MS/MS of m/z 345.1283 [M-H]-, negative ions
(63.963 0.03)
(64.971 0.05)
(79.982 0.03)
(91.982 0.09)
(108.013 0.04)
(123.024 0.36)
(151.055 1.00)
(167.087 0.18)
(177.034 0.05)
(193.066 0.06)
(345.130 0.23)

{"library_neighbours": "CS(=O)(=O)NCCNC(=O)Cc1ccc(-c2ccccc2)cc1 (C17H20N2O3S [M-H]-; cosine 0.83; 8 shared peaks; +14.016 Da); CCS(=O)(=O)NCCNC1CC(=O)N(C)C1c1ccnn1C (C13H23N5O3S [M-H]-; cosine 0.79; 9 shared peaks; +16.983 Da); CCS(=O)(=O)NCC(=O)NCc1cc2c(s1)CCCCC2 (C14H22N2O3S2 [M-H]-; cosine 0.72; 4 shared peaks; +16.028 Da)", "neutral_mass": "346.1351", "formula": "C18H22N2O3S", "rdbe": "9", "groups": "amide, sulfonamide, benzene ring", "smiles": "CCS(=O)(=O)NCCNC(=O)Cc1ccc(-c2ccccc2)cc1", "instrument": "Bruker timsTOF Pro 2", "collision_energy": "stepped 20/40/60 eV", "ccs": "187.9"}
